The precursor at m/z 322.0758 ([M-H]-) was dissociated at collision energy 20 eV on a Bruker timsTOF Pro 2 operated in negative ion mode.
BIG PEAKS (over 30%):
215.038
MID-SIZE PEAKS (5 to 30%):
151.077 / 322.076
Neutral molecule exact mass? 323.0827. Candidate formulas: C15H17NO5S (+1.0 ppm), C16H10FN5O2 (+3.8 ppm), C10H17F4NO4S (+5.1 ppm), C13H20ClFNO3P (-7.0 ppm), C11H18F5NS2 (+9.3 ppm); 65 CHNOPSFCl formulas within 10 ppm. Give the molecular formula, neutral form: C15H17NO5S. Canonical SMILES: c1(C)cc(OC)c(S(=O)(=O)Nc2ccccc2O)cc1OC.
